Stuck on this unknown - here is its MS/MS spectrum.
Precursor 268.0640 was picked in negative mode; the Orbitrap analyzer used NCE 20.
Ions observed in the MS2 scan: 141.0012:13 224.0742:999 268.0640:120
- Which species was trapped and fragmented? [M-H]-
- neutral_monoisotopic_mass: 269.0722
- Formula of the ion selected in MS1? C12H14NO4S-
- Major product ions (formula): 224.0742 C11H14NO2S-
- Formula: C12H15NO4S
- What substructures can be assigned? carboxylic acid; sulfonamide; benzene ring; piperidine
- Which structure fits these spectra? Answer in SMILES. O=C(O)C1CCCN(S(=O)(=O)c2ccccc2)C1
